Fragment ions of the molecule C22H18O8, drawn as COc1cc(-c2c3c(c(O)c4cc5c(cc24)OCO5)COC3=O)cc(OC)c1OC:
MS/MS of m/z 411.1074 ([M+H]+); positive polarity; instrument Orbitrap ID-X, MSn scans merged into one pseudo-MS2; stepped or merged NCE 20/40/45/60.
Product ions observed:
```
411.1071 = 100 (C22H19O8+)
362.0780 = 30 (C21H14O6+)
396.0837 = 17 (C21H16O8+)
334.0834 = 14 (C20H14O5+)
319.0600 = 13 (C19H11O5+)
291.0653 = 12 (C18H11O4+)
205.0647 = 11
393.0968 = 10 (C22H17O7+)
233.0596 = 7
353.0650 = 7 (C19H13O7+)
347.0546 = 5 (C20H11O6+)
276.0779 = 5 (C18H12O3+)
```
